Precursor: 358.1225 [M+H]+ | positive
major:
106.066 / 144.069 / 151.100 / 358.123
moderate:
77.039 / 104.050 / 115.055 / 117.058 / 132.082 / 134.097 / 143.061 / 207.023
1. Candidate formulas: C18H19N3O3S (+1.4 ppm), C15H18ClF2N5O (-4.4 ppm), C14H19N3O8 (-5.6 ppm), C20H17F2NO3 (-6.8 ppm); 86 CHNOPSFCl formulas within 10 ppm
2. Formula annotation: C18H19N3O3S
3. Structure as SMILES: CC(O)CN(c1ccccc1)S(=O)(=O)c1cnn(-c2ccccc2)c1
4. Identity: N-(2-hydroxypropyl)-N,1-diphenyl-1H-pyrazole-4-sulfonamide
5. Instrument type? Bruker timsTOF Pro 2
6. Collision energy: 20/40/60 eV combined
7. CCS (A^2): 185.0
